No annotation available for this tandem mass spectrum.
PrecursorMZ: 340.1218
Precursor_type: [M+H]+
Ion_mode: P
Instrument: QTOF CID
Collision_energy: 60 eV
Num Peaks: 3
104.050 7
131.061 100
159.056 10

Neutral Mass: 339.1138
Precursor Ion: C19H19ClN3O+
Fragments: 159.056 C9H7N2O+, 131.061 C8H7N2+, 104.050 C7H6N+
Formula: C19H18ClN3O
Groups: amide, benzene ring, pyridine, aryl chloride
Smiles: O=C(Cc1c[nH]c2ncccc12)NC1(c2ccc(Cl)cc2)CCC1
